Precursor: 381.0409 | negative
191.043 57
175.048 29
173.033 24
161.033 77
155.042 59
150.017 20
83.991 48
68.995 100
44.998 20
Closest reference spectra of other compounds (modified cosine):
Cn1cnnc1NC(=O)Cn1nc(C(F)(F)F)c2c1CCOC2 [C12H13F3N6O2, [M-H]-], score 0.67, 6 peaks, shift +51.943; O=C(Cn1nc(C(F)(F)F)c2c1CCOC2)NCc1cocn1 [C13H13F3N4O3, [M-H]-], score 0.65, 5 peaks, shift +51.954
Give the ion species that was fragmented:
[M+Cl]-
So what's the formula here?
C13H13F3N4O2S
Which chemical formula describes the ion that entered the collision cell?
C13H13ClF3N4O2S-
Name:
N-[(1,3-thiazol-2-yl)methyl]-2-[3-(trifluoromethyl)-1H,4H,6H,7H-pyrano[4,3-c]pyrazol-1-yl]acetamide
Top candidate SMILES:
O=C(Cn1nc(C(F)(F)F)c2c1CCOC2)NCc1nccs1
Which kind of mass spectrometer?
Orbitrap ID-X
Which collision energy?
NCE 60
